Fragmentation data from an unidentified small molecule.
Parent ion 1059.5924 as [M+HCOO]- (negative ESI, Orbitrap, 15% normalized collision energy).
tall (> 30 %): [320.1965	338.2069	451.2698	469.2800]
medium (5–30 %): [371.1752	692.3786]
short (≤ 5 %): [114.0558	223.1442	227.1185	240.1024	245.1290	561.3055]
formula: C58H78N8O8
groups: amide; secondary amine; benzene ring; pyrrolidine; alkyne
smiles: CNC(C)C(=O)NC(C(=O)N1CCCC1C(=O)NC1c2ccccc2CC1OCC#CC#CCOC1Cc2ccccc2C1NC(=O)C1CCCN1C(=O)C(NC(=O)C(C)NC)C1CCCCC1)C1CCCCC1
